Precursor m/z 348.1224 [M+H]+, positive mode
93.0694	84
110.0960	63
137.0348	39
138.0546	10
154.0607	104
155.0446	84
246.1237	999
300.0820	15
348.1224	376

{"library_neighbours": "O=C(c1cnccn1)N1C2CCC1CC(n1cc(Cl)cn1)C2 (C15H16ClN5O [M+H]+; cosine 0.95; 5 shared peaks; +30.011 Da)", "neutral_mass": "347.1149", "candidate_formulas": "C16H18ClN5O2 (+0.6 ppm), C21H17NO4 (-1.8 ppm), C14H19F6NS (+2.5 ppm); 38 CHNOPSFCl formulas within 5 ppm", "formula": "C16H18ClN5O2", "fragments": "246.1237 C13H16N3O2+; 154.0607 C6H8N3O2+; 93.0694 C7H9+", "smiles": "Cn1nc(C(=O)N2C3CCC2CC(n2cc(Cl)cn2)C3)ccc1=O", "instrument": "Orbitrap ID-X", "collision_energy": "NCE 20%"}
